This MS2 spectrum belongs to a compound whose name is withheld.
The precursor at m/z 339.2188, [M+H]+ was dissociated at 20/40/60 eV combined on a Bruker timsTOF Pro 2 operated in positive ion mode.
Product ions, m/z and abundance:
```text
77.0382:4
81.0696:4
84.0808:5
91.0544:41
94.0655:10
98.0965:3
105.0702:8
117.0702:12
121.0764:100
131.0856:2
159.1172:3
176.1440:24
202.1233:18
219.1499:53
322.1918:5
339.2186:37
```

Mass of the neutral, [M+H]+ basis: 339.2188 - 1.0073 = 338.2115 Da
Only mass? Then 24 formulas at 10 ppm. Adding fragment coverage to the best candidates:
C17H27FN4O2 -0.8 ppm, 98%
C18H31N2O2P -2.3 ppm, 98%
C20H26N4O +2.5 ppm, 100%
C17H30N4OS -7.4 ppm, 98%
The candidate C20H26N4O wins on explained fragment intensity; error +2.5 ppm, RDBE 10.
Reading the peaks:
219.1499 C13H19N2O+, loss of C7H8N2
202.1233 C13H16NO+, loss of C7H11N3
176.1440 C12H18N+, loss of C8H9N3O
121.0764 C7H9N2+, loss of C13H18N2O
91.0544 C7H7+, loss of C13H20N4O
For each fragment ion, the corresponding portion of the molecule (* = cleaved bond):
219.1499 *NC(=O)N1CCCC(C)(c2ccccc2)C1
202.1233 *C(=O)N1CCCC(C)(c2ccccc2)C1
176.1440 *N1CCCC(C)(c2ccccc2)C1
121.0764 *C1CCCc2cn[nH]c21
The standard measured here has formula C20H26N4O and structure CC1(c2ccccc2)CCCN(C(=O)NC2CCCc3cn[nH]c32)C1.
